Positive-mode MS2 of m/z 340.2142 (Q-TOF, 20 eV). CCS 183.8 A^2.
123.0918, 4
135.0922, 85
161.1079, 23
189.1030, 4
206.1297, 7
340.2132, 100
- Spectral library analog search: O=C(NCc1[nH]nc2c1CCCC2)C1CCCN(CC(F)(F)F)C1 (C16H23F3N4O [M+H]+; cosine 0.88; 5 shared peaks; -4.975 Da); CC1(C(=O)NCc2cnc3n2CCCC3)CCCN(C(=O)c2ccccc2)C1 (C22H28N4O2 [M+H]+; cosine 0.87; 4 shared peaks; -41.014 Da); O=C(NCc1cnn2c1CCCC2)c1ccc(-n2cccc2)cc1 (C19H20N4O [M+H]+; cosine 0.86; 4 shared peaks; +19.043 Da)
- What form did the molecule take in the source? [M+H]+
- Exact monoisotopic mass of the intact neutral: 339.2059
- Formula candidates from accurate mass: C19H25N5O (+3.0 ppm), C14H25F4N5 (+6.8 ppm), C18H29NO5 (+6.9 ppm), C16H35ClNO2P (-7.3 ppm), C13H30ClN5O3 (+9.5 ppm); 21 CHNOPSFCl formulas within 10 ppm
- Based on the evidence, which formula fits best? C19H25N5O
- Product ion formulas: 206.1297 C11H16N3O+; 189.1030 C11H13N2O+; 161.1079 C10H13N2+; 135.0922 C8H11N2+; 123.0918 C7H11N2+
- Connectivity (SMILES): O=C(NCc1cnc2n1CCCC2)C1CCCN1Cc1ccccn1
- Compound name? N-({5H,6H,7H,8H-imidazo[1,2-a]pyridin-3-yl}methyl)-1-[(pyridin-2-yl)methyl]pyrrolidine-2-carboxamide
